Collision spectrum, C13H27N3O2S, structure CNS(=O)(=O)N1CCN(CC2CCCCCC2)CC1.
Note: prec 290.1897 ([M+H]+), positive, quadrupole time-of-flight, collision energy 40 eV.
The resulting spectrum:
strong (>30%): 197.2023 [C12H25N2+] 87.0919 [C4H11N2+]
medium (5-30%): 195.1866 [C12H23N2+] 99.0922 [C5H11N2+] 98.0842 [C5H10N2+] 72.0811 [C4H10N+] 69.0702 [C5H9+]
weak (<5%): 85.0759 [C4H9N2+]
Ion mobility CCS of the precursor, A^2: 168.0
